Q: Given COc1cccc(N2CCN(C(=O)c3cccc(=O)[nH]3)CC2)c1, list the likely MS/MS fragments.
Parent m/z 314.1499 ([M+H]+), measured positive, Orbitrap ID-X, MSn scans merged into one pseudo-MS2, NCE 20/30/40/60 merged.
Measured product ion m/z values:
| m/z | rel. int. | ion |
|---|---|---|
| 94.0286 | 296 | C5H4NO+ |
| 112.0392 | 627 |  |
| 121.0396 | 427 | C6H5N2O+ |
| 140.0341 | 227 |  |
| 165.0657 | 999 | C8H9N2O2+ |
| 191.0814 | 545 | C10H11N2O2+ |
| 271.1078 | 448 | C15H15N2O3+ |
| 314.1497 | 409 | C17H20N3O3+ |
